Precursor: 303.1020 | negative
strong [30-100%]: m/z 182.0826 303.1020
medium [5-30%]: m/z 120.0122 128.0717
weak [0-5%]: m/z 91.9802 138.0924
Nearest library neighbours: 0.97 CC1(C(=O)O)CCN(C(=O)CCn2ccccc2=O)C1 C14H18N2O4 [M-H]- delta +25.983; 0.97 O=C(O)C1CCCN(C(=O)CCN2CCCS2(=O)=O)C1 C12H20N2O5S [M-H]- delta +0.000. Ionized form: [M-H]-. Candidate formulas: C12H20N2O5S (-0.1 ppm), C11H18FN4O3P (-2.6 ppm), C14H22Cl2N2O (-5.4 ppm), C8H22ClN4O4P (+8.4 ppm); 53 CHNOPSFCl formulas within 10 ppm. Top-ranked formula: C12H20N2O5S. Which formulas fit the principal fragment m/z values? 182.0826 C9H12NO3-, 138.0924 C8H12NO-, 128.0717 C6H10NO2-, 120.0122 C3H6NO2S-. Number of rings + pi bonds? 4. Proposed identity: 1-[3-(1,1-dioxo-1lambda6,2-thiazolidin-2-yl)propanoyl]-3-methylpyrrolidine-3-carboxylic acid. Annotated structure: CC1(C(=O)O)CCN(C(=O)CCN2CCCS2(=O)=O)C1. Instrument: Bruker timsTOF Pro 2. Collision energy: 20 eV. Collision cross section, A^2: 174.3.
